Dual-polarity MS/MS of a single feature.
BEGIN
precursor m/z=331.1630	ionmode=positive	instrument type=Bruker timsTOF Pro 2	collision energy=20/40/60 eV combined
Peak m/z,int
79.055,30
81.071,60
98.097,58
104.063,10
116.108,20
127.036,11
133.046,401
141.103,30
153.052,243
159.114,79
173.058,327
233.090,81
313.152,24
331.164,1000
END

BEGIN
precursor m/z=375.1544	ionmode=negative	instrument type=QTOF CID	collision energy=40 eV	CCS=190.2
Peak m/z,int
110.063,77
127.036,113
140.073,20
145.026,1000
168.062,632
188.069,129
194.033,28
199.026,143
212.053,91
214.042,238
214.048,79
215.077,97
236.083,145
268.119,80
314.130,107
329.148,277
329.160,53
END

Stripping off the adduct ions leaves 330.1557 from 331.1630 as [M+H]+; 330.1562 from 375.1544 as [M+HCOO]-.
{"formula": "C16H21F3N2O2", "fragments": "from the [M+HCOO]- precursor, 329.148 C16H20F3N2O2-, 199.026 C9H4F3NO-, 188.069 C9H9F3N-, 168.062 C9H8F2N-, 145.026 C7H4F3-", "name": "3-[(1r,4r)-4-hydroxycyclohexyl]-1-[(1R)-1-[4-(trifluoromethyl)phenyl]ethyl]urea", "smiles": "CC(NC(=O)NC1CCC(O)CC1)c1ccc(C(F)(F)F)cc1"}
